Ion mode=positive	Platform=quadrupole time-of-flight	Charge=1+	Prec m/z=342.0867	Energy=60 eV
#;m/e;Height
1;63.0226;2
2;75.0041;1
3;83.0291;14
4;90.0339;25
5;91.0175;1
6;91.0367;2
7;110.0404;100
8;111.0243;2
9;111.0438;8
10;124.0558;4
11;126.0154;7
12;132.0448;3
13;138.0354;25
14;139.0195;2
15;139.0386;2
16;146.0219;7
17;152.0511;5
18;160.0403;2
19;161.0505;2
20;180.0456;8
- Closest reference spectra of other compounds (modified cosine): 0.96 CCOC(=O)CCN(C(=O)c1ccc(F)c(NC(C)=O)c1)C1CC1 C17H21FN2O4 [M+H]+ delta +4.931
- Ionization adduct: [M+H]+
- Elemental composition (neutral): C15H11F4N3O2
- Exercise: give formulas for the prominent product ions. 180.0456 C9H7FNO2+, 138.0354 C7H5FNO+, 126.0154 C6H2F2N+, 110.0404 C6H5FN+, 90.0339 C6H4N+
- Please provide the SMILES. CC(=O)Nc1cc(C(=O)Nc2cccc(C(F)(F)F)n2)ccc1F
